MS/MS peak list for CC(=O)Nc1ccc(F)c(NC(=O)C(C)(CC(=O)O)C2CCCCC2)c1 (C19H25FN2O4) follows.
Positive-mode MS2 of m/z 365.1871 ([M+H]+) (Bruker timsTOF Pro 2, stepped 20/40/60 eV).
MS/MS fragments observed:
m_z: 83.086, h: 12, label: C6H11+; m_z: 107.061, h: 2; m_z: 109.102, h: 9, label: C8H13+; m_z: 123.061, h: 13; m_z: 127.067, h: 9, label: C6H8FN2+
m_z: 151.112, h: 2, label: C10H15O+; m_z: 153.140, h: 4; m_z: 154.122, h: 12, label: C9H16NO+; m_z: 169.078, h: 19, label: C8H10FN2O+; m_z: 171.151, h: 7
m_z: 193.114, h: 13, label: C11H14FN2+; m_z: 194.099, h: 50, label: C11H13FNO+; m_z: 211.125, h: 22, label: C11H16FN2O+; m_z: 319.182, h: 14, label: C18H24FN2O2+; m_z: 321.198, h: 100, label: C18H26FN2O2+
Collision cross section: 193.0
